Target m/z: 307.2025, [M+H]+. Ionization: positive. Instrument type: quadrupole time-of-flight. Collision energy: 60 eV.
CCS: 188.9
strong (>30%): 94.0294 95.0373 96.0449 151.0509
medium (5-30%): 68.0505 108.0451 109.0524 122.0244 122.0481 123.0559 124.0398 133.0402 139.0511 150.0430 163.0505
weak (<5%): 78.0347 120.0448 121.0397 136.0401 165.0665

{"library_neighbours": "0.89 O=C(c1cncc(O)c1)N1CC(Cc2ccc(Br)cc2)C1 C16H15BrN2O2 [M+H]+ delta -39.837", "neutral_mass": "306.1943", "formula": "C17H26N2O3", "fragments": "151.0509 C7H7N2O2+, 96.0449 C5H6NO+, 95.0373 C5H5NO+", "smiles": "CC(C)Oc1cncc(C(=O)NCC(O)C2CCCCC2)c1"}
